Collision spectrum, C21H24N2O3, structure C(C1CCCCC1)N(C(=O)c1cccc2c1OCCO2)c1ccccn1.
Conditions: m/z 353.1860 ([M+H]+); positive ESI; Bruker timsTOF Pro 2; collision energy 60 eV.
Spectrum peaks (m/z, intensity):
30-100%: 107.0133 [C6H3O2+] / 163.0394 [C9H7O3+]. 5-30%: 77.0395 [C6H5+] / 79.0551 [C6H7+] / 107.0498 [C7H7O+] / 135.0446 [C8H7O2+] / 137.0239 [C7H5O3+] / 162.0556 [C9H8NO2+].
